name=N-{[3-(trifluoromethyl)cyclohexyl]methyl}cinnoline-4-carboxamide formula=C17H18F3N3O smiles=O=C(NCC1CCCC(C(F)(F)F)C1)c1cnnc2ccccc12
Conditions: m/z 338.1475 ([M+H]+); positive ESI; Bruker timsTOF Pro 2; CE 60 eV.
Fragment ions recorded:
MAJOR	77.039 [C6H5+], 130.053, 131.061
MODERATE	92.050 [C6H6N+], 102.047, 103.054, 104.052, 129.045, 146.072, 147.056, 174.067 [C9H8N3O+]
Ion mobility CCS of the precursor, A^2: 180.0
